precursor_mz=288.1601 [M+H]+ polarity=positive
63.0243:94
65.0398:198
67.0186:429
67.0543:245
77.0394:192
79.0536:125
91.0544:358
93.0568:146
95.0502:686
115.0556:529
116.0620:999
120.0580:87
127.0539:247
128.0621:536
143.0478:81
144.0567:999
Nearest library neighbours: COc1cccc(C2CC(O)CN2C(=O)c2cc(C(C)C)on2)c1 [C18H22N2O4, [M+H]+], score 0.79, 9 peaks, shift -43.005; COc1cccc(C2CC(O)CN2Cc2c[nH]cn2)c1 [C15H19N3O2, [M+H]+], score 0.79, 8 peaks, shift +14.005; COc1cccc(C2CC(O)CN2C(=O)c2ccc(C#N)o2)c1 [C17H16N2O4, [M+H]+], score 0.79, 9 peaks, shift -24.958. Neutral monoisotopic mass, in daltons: 287.1521. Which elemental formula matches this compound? C17H21NO3. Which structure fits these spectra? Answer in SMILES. C1(c2cccc(OC)c2)CC(O)CN1C(=O)C=C1CCC1. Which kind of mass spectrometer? Bruker timsTOF Pro 2. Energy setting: 60 eV. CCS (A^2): 251.3.
